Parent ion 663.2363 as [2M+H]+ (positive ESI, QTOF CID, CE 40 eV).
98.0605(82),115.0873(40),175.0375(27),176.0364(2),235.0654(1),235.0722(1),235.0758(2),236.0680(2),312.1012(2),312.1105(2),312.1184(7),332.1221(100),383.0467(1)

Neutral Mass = 331.1144
Formula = C14H16F3N3O3
Smiles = O(c1ccc(CNC(=O)NC2CC(=O)N(C)C2)cc1F)C(F)F
Name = 1-{[4-(difluoromethoxy)-3-fluorophenyl]methyl}-3-[(3S)-1-methyl-5-oxopyrrolidin-3-yl]urea
